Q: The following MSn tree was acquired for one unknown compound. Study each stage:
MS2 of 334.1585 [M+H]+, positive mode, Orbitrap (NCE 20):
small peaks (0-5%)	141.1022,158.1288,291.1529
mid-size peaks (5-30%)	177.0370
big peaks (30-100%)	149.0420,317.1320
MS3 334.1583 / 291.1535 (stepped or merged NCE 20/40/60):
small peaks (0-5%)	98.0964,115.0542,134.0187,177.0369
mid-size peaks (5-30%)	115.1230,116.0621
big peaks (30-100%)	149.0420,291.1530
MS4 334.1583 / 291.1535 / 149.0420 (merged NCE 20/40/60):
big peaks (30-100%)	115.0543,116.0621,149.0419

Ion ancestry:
C17H24N3O2S+, minus CHNO gives C16H23N2OS+, minus C7H14N2O gives C9H9S+
1. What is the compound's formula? C17H23N3O2S
2. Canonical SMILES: NC(=O)NCC1CCCN(C(=O)C2CCSc3ccccc32)C1
